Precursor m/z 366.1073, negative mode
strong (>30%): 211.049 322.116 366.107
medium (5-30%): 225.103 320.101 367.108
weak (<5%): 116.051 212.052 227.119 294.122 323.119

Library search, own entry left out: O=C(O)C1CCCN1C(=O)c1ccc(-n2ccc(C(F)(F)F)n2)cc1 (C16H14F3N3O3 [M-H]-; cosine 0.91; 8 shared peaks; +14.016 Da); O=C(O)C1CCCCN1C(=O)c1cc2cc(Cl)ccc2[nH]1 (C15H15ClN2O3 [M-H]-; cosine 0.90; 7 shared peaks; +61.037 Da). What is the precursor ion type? [M-H]-. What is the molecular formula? C17H16F3N3O3. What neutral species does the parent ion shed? CO2 (carbon dioxide) to 322.116, CH2O2 (formic acid (or H2O + CO)) to 320.101. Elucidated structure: O=C(O)C1CCCCN1C(=O)c1ccc(-n2ccc(C(F)(F)F)n2)cc1. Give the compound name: 1-{4-[3-(trifluoromethyl)-1H-pyrazol-1-yl]benzoyl}piperidine-2-carboxylic acid. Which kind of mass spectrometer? Bruker timsTOF Pro 2. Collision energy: 20 eV. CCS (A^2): 190.2.
